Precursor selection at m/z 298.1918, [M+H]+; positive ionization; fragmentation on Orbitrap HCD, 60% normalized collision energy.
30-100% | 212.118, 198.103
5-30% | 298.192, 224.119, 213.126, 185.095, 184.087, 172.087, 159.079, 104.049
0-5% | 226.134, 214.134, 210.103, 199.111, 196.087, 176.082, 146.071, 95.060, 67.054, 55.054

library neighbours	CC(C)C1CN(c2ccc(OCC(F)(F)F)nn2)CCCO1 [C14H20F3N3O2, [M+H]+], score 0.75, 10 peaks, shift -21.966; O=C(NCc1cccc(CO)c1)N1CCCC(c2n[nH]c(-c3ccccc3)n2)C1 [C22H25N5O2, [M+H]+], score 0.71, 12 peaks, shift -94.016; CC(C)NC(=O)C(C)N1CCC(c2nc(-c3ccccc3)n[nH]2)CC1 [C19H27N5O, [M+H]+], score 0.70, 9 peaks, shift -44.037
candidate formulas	C10H25ClFN7 (+0.4 ppm), C18H23N3O (+1.4 ppm), C8H21F2N9O (+2.7 ppm), C16H28NO2P (-4.2 ppm), C8H24FN9S (-4.8 ppm); 8 CHNOPSFCl formulas within 5 ppm
formula	C18H23N3O
fragments	224.119 C14H14N3+; 212.118 C13H14N3+; 210.103 C13H12N3+; 198.103 C12H12N3+; 196.087 C12H10N3+; 184.087 C11H10N3+; 172.087 C10H10N3+; 159.079 C9H9N3+
groups	benzene ring
smiles	c1ccc(-c2nnc3n2CCCCC3C2CCOCC2)cc1
